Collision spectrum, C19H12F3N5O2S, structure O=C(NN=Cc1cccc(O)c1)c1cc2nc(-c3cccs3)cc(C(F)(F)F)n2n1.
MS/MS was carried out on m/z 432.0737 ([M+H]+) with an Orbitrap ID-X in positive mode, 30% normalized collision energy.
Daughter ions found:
120.0441: 9
270.0309: 3
295.0261: 6
296.0112: 2
314.0207: 100
432.0736: 7
